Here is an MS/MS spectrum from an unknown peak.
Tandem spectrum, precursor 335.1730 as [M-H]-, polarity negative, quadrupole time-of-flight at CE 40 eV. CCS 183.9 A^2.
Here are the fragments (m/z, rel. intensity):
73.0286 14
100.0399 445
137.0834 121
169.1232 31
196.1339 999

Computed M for [M-H]-: 335.1730 + 1.0073 = 336.1803
Of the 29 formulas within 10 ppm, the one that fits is C16H24N4O4 (+1.6 ppm, RDBE 7).
What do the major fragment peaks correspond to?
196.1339 C11H18NO2-, loss of C5H5N3O2
169.1232 C10H17O2-, loss of C6H6N4O2
137.0834 C6H9N4-, loss of C10H14O4
100.0399 C4H6NO2-, loss of C12H17N3O2
Fragmentation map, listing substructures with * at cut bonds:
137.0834 *C1Cn2c(C)nnc2CN1*
Candidate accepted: C1CCCC(OCC(=O)N2Cc3nnc(C)n3CC2C(=O)O)C1C, C16H24N4O4.
